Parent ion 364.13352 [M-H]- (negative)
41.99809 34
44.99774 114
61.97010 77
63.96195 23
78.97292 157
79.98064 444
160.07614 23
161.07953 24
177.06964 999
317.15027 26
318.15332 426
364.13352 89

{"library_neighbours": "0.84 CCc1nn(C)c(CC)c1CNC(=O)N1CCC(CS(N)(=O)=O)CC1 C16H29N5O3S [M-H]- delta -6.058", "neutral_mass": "365.1409", "candidate_formulas": "C17H23N3O4S (-0.4 ppm), C25H19NO2 (-2.1 ppm), C14H21F2N3O6 (+2.6 ppm), C14H24FN3O5S (-3.5 ppm), C9H22ClF2N7O4 (+5.0 ppm); 47 CHNOPSFCl formulas within 5 ppm", "formula": "C17H23N3O4S", "fragments": "177.06964 C6H13N2O2S-, 79.98064 H2NO2S-, 78.97292 HNO2S-, 61.97010 NOS-, 41.99809 CNO-", "smiles": "Cc1oc2ccccc2c1CNC(=O)N1CCC(CS(N)(=O)=O)CC1", "instrument": "Orbitrap ID-X", "collision_energy": "stepped or merged NCE 15/20/60"}
